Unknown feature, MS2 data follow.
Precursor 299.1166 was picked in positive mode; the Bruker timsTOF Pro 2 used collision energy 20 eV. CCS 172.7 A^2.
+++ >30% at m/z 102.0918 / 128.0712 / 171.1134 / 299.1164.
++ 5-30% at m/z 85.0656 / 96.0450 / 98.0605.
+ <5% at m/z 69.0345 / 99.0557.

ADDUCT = [M+H]+
PRECURSOR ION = C14H20ClN2O3+
FORMULA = C14H19ClN2O3
GROUPS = methoxy, urea, benzene ring, aryl chloride
NAME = N-[2-(3-chlorophenoxy)ethyl]-3-(methoxymethyl)azetidine-1-carboxamide
SMILES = COCC1CN(C(=O)NCCOc2cccc(Cl)c2)C1
